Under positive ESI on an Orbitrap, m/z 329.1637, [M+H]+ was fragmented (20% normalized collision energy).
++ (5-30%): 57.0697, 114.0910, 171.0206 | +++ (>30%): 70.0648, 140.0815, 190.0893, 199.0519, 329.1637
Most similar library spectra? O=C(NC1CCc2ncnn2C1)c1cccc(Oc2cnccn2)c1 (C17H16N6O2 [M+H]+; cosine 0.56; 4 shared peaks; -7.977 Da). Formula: C14H24N4O3S. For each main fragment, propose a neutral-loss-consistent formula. 190.0893 C8H16NO2S+; 140.0815 C6H10N3O+; 70.0648 C4H8N+; 57.0697 C4H9+. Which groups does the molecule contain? sulfonamide; pyrrolidine. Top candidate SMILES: O(c1ccc(N(C)C)nn1)C1CCN(S(=O)(=O)CCCC)C1.
